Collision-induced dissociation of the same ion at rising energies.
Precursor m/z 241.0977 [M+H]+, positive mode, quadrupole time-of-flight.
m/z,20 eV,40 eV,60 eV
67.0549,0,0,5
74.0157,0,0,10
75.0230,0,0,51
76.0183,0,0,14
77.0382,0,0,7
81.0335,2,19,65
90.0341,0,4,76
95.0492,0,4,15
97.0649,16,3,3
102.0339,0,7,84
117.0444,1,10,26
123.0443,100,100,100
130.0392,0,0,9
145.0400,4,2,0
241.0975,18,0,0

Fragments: 123.0443 C7H7O2+, 117.0444 C7H5N2+, 102.0339 C7H4N+, 97.0649 C6H9O+, 95.0492 C6H7O+, 90.0341 C6H4N+, 81.0335 C5H5O+, 76.0183 C5H2N+
Formula: C14H12N2O2
Smiles: Cc1cc(C(=O)Nc2cccc(C#N)c2)c(C)o1
